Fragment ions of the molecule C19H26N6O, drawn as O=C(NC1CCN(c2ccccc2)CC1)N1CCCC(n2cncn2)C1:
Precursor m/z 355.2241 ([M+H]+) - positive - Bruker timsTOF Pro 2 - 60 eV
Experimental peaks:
- MID [5-30%]: 77.0393 [C6H5+]; 118.0657 [C8H8N+]; 130.0654 [C9H8N+]; 144.0808 [C10H10N+]; 145.0893 [C10H11N+]; 158.0968 [C11H12N+]; 203.1184 [C12H15N2O+]
- HIGH [>30%]: 84.0815 [C5H10N+]; 104.0499 [C7H6N+]; 106.0659 [C7H8N+]; 132.0813 [C9H10N+]; 160.1126 [C11H14N+]
CCS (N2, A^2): 184.3
